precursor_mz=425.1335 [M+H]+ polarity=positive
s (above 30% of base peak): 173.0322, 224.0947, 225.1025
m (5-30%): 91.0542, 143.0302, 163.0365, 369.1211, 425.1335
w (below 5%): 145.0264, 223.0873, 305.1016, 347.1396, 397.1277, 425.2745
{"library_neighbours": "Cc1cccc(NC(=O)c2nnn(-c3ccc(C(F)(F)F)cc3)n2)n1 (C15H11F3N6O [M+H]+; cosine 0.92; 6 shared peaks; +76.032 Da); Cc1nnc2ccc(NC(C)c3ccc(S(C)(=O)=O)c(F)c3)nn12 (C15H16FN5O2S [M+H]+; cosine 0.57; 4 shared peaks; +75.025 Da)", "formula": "C21H15F3N6O", "diagnostic_ions": "91.0542 = benzyl/tropylium", "rdbe": "16", "groups": "amide, benzene ring, pyridine, trifluoromethyl", "smiles": "O=C(c1nnn(-c2ccc(C(F)(F)F)cc2)n1)N(Cc1ccccc1)c1ccccn1", "instrument": "Orbitrap ID-X", "collision_energy": "NCE 15"}
